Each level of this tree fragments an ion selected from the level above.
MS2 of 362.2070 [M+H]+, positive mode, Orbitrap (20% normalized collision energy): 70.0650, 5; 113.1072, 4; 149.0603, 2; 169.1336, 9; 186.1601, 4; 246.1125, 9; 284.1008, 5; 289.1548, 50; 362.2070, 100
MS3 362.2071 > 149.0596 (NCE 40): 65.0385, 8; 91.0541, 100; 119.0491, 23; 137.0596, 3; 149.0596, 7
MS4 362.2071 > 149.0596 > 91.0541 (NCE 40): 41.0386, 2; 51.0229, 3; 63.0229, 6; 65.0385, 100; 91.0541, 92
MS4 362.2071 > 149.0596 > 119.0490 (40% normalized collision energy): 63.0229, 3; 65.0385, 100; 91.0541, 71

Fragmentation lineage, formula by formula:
C19H28N3O4+ -(C10H19N3O2)-> C9H9O2+ -(C2H2O2)-> C7H7+
C19H28N3O4+ -(C10H19N3O2)-> C9H9O2+ -(CH2O)-> C8H7O+
FORMULA: C19H27N3O4
SMILES: CC(C(=O)NC1CCN(CC(=O)N(C)C)CC1)c1ccc2c(c1)OCO2
